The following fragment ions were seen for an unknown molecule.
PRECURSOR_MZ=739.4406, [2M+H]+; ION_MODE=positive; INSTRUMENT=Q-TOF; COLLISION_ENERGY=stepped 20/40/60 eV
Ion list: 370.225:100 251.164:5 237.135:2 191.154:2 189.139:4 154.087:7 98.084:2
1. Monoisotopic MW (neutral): 369.2165
2. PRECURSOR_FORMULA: C40H55N10O4+
3. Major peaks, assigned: 370.225 C20H28N5O2+; 189.139 C12H17N2+
4. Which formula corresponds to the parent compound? C20H27N5O2
5. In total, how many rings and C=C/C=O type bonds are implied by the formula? 10
6. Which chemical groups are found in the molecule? amide, tertiary amine, benzene ring, piperazine
7. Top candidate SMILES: C1(n2cc(C(=O)N3CCN(C)C(Cc4ccccc4)C3)nn2)CCOCC1
